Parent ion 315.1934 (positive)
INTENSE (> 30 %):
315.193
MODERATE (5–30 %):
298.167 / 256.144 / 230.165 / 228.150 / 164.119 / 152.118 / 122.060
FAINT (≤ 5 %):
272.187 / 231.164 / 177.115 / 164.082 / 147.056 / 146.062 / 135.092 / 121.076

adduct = [M+H]+
candidate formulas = C16H22N6O (+2.0 ppm), C21H24F2 (+4.8 ppm), C20H26O3 (-6.6 ppm); 23 CHNOPSFCl formulas within 10 ppm
formula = C16H22N6O
neutral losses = H3N (ammonia) to 298.167
smiles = CCc1cc(N2CCC(c3cc(O)nc(N)n3)C2)nc(CC)n1
instrument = Bruker timsTOF Pro 2
collision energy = 20/40/60 eV combined
ccs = 181.1
